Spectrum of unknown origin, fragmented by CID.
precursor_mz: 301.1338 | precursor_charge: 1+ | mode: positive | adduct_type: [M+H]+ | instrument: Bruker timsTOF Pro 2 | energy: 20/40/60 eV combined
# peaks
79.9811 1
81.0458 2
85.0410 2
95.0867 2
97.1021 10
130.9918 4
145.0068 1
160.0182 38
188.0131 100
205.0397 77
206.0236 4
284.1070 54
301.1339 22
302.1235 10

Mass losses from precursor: H3N (ammonia) to 284.1070
Molecular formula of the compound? C12H20N4O3S
Please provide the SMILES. NS(=O)(=O)c1cnn(CC(=O)NC2CCCCCC2)c1
